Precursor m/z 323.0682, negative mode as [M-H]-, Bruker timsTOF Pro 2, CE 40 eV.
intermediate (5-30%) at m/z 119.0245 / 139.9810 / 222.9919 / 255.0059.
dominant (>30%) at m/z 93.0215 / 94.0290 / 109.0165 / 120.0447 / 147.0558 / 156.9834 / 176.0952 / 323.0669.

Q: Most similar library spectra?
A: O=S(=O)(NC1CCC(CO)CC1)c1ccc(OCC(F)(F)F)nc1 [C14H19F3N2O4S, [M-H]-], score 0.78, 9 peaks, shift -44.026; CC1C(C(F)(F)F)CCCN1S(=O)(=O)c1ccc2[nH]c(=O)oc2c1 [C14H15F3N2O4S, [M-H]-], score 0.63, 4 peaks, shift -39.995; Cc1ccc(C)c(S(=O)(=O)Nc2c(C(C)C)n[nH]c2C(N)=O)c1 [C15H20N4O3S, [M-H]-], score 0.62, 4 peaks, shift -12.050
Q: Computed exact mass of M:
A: 324.0755
Q: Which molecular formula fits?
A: C12H15F3N2O3S
Q: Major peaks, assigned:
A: 255.0059 C7H6F3N2O3S-; 222.9919 C7H4F3NO2S-; 156.9834 C5H3NO3S-; 139.9810 C5H2NO2S-; 94.0290 C5H4NO-; 93.0215 C5H3NO-
Q: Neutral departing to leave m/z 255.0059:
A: C5H8
Q: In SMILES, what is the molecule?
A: O=S(=O)(NC1CCCC1)c1ccc(OCC(F)(F)F)nc1
